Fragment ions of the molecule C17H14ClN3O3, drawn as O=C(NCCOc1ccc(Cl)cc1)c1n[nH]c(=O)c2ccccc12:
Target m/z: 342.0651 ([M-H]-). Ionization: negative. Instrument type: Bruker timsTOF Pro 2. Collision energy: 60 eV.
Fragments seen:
> 30 %	126.996 [C6H4ClO-] 145.041 [C8H5N2O-]
5–30 %	156.033 170.036 [C9H4N3O-]
≤ 5 %	102.035 117.046 [C7H5N2-] 128.049
